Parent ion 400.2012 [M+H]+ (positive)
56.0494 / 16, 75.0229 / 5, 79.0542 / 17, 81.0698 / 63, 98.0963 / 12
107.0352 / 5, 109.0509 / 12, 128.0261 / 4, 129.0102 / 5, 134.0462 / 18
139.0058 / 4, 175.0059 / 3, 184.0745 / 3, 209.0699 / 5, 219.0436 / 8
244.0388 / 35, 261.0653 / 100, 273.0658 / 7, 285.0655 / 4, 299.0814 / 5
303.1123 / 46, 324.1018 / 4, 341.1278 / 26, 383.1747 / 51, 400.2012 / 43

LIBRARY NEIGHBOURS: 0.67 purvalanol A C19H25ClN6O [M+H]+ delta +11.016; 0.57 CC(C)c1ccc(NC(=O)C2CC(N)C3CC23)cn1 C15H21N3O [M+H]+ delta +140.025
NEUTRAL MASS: 399.1938
CANDIDATE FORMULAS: C20H26ClN7 (+0.3 ppm), C16H27FN7O2P (-2.2 ppm), C14H30FN5O5S (-3.1 ppm), C18H30N3O5P (+4.0 ppm), C16H32F2N3O2PS (+4.6 ppm); 42 CHNOPSFCl formulas within 5 ppm
FORMULA: C20H26ClN7
FRAGMENTS: 383.1747 C20H24ClN6+, 303.1123 C14H16ClN6+, 261.0653 C11H10ClN6+, 244.0388 C11H7ClN5+, 81.0698 C6H9+
SMILES: c1(Cl)cccc(Nc2nc(NC3CCCCC3N)nc3c2ncn3C(C)C)c1
INSTRUMENT: Orbitrap ID-X, MSn scans merged into one pseudo-MS2
COLLISION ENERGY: NCE 20/30/40/60 merged
